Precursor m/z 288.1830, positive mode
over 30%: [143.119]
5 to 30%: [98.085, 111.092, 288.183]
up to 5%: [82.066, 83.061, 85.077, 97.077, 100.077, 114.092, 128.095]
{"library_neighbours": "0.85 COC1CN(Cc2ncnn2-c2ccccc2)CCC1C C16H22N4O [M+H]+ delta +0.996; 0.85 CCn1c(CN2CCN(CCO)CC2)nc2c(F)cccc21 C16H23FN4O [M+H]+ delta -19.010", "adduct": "[M+H]+", "neutral_mass": "287.1746", "formula": "C15H21N5O", "fragments": "143.119 C7H15N2O+, 111.092 C6H11N2+, 98.085 C5H10N2+, 83.061 C4H7N2+, 82.066 C5H8N+", "smiles": "COCC1CNCCN1Cc1ncnn1-c1ccccc1", "instrument": "Bruker timsTOF Pro 2", "collision_energy": "20/40/60 eV combined"}
